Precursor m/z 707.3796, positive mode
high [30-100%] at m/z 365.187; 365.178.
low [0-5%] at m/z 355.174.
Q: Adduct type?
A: [2M+Na]+
Q: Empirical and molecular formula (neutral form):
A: C20H26N2O3
Q: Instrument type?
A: Bruker timsTOF Pro 2
Q: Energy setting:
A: 20 eV
Q: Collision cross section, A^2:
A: 266.5
